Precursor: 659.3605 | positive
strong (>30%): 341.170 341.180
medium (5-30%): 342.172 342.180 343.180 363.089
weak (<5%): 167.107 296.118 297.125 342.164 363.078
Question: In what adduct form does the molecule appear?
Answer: [2M+Na]+
Question: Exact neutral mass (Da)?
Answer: 318.1856
Question: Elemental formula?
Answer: C17H23FN4O
Question: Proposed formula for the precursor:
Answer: C34H46F2N8NaO2+
Question: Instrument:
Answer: Bruker timsTOF Pro 2
Question: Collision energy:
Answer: 20/40/60 eV combined
Question: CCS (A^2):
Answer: 255.2
